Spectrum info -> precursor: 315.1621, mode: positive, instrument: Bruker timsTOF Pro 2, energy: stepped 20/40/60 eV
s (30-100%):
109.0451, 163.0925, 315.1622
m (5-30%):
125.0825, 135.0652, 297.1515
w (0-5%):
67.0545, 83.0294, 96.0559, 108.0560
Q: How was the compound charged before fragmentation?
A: [M+H]+
Q: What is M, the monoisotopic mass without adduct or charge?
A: 314.1543
Q: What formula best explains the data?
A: C17H19FN4O
Q: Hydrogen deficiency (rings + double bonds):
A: 10
Q: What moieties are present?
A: amide, benzene ring, pyrimidine, aryl fluoride
Q: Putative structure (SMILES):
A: Fc1ccc(C2(C(=O)NCc3nccc(N)n3)CCCC2)cc1
Q: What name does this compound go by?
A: N-[(4-aminopyrimidin-2-yl)methyl]-1-(4-fluorophenyl)cyclopentane-1-carboxamide
